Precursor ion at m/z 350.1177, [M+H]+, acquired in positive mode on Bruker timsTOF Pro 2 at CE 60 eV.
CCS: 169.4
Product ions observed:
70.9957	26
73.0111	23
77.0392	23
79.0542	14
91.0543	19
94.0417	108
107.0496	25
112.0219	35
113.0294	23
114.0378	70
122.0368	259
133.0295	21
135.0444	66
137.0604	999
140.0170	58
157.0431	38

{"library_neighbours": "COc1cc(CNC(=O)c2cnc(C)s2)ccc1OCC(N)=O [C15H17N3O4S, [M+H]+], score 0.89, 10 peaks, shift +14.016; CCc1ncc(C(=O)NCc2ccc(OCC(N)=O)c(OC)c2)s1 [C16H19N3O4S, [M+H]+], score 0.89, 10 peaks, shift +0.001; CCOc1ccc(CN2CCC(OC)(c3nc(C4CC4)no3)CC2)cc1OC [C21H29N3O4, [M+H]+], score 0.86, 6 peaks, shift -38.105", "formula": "C16H19N3O4S", "fragments": "157.0431 C6H9N2OS+; 140.0170 C6H6NOS+; 137.0604 C8H9O2+; 135.0444 C8H7O2+; 114.0378 C5H8NS+; 112.0219 C5H6NS+", "smiles": "COc1cc(CNC(=O)c2sc(C)nc2C)ccc1OCC(N)=O", "name": "N-{[4-(carbamoylmethoxy)-3-methoxyphenyl]methyl}-2,4-dimethyl-1,3-thiazole-5-carboxamide"}
